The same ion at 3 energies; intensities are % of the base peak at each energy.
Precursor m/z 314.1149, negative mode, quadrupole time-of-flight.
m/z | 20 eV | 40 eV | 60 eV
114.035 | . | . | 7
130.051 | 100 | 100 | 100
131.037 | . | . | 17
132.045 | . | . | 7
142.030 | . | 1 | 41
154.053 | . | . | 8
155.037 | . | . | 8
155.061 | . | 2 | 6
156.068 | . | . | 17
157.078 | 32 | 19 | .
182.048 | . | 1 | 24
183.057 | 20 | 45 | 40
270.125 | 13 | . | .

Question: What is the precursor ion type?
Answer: [M-H]-
Question: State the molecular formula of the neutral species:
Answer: C16H17N3O4
Question: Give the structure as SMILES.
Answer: O=C(O)C1COCCN1C(=O)Cc1ccc(-n2cccn2)cc1
